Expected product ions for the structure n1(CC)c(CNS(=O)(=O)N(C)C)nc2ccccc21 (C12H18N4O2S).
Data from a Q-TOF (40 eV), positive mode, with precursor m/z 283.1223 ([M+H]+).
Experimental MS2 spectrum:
M/Z	Relative intensity	Ion
238.065	15	C10H12N3O2S+
174.103	6	C10H12N3+
159.092	100	C10H11N2+
146.073	21	C8H8N3+
145.077	6	C9H9N2+
131.061	15	C8H7N2+
119.061	22	C7H7N2+
118.066	6
118.053	4	C7H6N2+
92.051	3
